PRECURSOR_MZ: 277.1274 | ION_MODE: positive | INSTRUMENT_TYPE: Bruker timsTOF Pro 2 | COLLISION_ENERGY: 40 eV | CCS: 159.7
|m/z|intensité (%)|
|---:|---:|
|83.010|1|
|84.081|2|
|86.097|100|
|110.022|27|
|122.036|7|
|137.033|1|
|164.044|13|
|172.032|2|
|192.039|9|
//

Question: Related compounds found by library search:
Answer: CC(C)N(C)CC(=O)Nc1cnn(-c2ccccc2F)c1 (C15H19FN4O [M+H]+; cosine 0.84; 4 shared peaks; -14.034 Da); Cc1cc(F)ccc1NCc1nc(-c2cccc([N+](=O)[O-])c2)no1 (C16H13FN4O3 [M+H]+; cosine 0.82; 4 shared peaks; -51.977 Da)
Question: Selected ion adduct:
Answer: [M+H]+
Question: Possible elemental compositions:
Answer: C11H15F3N4O (+1.2 ppm), C13H21FO3S (+2.1 ppm), C9H20N6S2 (+3.8 ppm), C11H21ClN4S (+9.3 ppm); 19 CHNOPSFCl formulas within 10 ppm
Question: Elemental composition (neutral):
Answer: C11H15F3N4O
Question: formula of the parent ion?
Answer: C11H16F3N4O+
Question: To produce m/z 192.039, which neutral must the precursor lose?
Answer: C5H11N
Question: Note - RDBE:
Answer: 5
Question: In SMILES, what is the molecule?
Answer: CCN(C(=O)Nc1cnn(CC(F)(F)F)c1)C1CC1
